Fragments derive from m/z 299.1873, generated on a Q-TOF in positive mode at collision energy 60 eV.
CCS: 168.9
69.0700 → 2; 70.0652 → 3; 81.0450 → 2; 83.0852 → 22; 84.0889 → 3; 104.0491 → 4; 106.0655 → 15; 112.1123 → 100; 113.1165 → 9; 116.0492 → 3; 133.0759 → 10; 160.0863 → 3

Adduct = [M+H]+
Neutral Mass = 298.1794
Candidate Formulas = C17H22N4O (+2.2 ppm), C15H27N2O2P (-3.3 ppm), C16H27ClN2O (-3.9 ppm), C10H19FN10 (+7.4 ppm); 17 CHNOPSFCl formulas within 10 ppm
Formula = C17H22N4O
Fragments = 160.0863 C9H10N3+, 112.1123 C7H14N+, 106.0655 C7H8N+, 104.0491 C7H6N+, 83.0852 C6H11+
Smiles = CC1CCC(C)N1CC(=O)Nc1c[nH]nc1-c1ccccc1
